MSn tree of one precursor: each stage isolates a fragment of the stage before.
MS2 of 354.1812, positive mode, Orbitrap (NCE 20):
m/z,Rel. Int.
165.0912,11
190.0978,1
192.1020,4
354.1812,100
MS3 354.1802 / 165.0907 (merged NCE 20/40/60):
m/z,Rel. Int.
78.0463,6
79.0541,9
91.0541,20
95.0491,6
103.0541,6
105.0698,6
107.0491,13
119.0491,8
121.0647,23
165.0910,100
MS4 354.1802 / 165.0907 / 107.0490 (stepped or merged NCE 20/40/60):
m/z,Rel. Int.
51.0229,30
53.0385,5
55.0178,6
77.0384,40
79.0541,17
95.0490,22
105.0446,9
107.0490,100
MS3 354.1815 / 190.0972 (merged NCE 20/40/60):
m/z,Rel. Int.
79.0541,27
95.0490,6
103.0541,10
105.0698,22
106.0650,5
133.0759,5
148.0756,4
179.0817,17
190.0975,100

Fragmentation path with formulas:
C20H24N3O3+, minus C10H11N3O gives C10H13O2+, minus C3H6O gives C7H7O+
C20H24N3O3+, minus C10H12O2 gives C10H12N3O+
Adduct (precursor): [M+H]+. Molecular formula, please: C20H23N3O3. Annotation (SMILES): C1CCc2cc(C(=O)N3CCc4cc(OC)c(OC)cc4C3)nnc2C1.
